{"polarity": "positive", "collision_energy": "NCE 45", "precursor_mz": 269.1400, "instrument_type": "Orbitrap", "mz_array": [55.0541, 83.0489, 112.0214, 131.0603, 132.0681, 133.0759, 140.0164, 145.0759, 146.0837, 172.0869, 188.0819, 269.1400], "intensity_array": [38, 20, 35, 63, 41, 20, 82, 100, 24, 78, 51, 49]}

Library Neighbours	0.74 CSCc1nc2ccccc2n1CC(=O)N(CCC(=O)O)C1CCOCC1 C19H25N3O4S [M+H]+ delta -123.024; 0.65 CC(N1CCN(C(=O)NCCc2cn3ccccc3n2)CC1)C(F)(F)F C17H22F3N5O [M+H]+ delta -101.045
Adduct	[M+H]+
Neutral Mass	268.1324
Formula	C15H16N4O
Smiles	Cc1nc2ccccc2n1Cc1noc(C2(C)CC2)n1
